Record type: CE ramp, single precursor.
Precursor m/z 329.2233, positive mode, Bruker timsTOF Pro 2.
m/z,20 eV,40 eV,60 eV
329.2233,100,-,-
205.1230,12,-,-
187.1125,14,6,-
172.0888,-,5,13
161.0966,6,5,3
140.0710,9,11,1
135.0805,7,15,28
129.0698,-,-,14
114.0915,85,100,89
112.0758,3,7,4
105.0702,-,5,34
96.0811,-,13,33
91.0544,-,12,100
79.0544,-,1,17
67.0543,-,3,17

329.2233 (C20H29N2O2+) dominates at low energy and 91.0544 (C7H7+) at high energy.
adduct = [M+H]+
fragments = 187.1125 C13H15O+; 172.0888 C12H12O+; 140.0710 C7H10NO2+; 129.0698 C10H9+; 114.0915 C6H12NO+; 105.0702 C8H9+; 96.0811 C6H10N+; 91.0544 C7H7+
formula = C20H28N2O2
smiles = O=C(NCC1CCCCC1c1ccccc1)N1CC2COCC2C1
